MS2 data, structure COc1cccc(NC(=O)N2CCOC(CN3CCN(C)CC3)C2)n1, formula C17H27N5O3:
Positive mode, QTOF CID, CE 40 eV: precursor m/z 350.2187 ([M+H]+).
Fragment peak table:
70.064 : 6
91.028 : 4
98.084 : 4 "C5H10N2+"
100.077 : 8 "C5H10NO+"
101.071 : 5 "C4H9N2O+"
101.109 : 4 "C5H13N2+"
108.041 : 7
108.046 : 7 "C6H6NO+"
113.109 : 8 "C6H13N2+"
119.024 : 4 "C6H3N2O+"
127.124 : 8 "C7H15N2+"
151.050 : 100
163.062 : 3
200.177 : 17
201.176 : 4
